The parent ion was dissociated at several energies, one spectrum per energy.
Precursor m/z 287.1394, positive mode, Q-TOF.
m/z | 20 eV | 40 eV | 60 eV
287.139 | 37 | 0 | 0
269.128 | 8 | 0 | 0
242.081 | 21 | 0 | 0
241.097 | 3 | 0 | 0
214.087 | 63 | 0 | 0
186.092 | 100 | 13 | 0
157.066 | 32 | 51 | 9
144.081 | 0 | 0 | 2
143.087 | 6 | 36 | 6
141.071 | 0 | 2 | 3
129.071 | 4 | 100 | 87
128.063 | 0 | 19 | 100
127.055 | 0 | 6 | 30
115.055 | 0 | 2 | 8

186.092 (C12H12NO+) rules the low-energy spectrum, and 128.063 (C10H8+) rules the high-energy one.
What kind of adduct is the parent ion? [M+H]+. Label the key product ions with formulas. 242.081 C14H12NO3+, 214.087 C13H12NO2+, 186.092 C12H12NO+, 157.066 C11H9O+, 143.087 C11H11+, 129.071 C10H9+, 128.063 C10H8+, 127.055 C10H7+. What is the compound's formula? C16H18N2O3. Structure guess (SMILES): CCNC(=O)CN1C(=O)CC2(CCc3ccccc32)C1=O.
